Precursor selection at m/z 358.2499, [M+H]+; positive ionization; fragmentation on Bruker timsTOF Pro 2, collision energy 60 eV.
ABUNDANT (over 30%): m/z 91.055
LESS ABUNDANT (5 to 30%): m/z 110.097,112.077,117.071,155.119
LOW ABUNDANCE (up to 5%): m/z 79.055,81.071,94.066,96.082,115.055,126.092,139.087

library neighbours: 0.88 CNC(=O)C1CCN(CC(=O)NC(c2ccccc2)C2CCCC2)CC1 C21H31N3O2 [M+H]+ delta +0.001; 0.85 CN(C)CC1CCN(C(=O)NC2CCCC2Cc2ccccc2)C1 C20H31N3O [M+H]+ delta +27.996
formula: C21H31N3O2
fragments: 155.119 C8H15N2O+; 112.077 C6H10NO+; 91.055 C7H7+
rdbe: 8
smiles: C(N)(=O)CC1CCN(CC(=O)NC(c2ccccc2)C2CCCC2)CC1
